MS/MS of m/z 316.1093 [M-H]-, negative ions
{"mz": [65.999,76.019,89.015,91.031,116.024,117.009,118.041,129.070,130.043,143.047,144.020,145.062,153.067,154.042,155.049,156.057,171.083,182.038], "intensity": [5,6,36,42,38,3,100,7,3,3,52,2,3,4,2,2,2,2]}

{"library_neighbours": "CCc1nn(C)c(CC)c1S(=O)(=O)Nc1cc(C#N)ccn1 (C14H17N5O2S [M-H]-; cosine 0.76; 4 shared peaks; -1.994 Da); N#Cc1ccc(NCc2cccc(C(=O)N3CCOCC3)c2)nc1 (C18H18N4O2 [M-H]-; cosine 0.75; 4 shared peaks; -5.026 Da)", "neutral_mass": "317.1164", "formula": "C19H15N3O2", "precursor_ion": "C19H14N3O2-", "fragments": "144.020 C7H2N3O-; 118.041 C6H4N3-; 91.031 C5H3N2-", "smiles": "CCc1ccc(-c2ccc(C(=O)Nc3ccc(C#N)cn3)o2)cc1", "instrument": "Bruker timsTOF Pro 2", "collision_energy": "60 eV", "ccs": "185.7"}
